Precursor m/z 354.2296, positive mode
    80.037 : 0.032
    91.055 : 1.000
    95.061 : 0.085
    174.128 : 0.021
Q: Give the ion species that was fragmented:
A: [M+H]+
Q: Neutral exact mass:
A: 353.2216
Q: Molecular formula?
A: C20H27N5O
Q: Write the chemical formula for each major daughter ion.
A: 91.055 C7H7+, 80.037 C4H4N2+
Q: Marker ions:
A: 91.055 = benzyl/tropylium
Q: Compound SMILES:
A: CN(C)c1cnc(C(=O)N(C)C2CCCN(Cc3ccccc3)C2)cn1
Q: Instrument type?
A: Bruker timsTOF Pro 2
Q: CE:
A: 60 eV
Q: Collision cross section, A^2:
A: 190.4
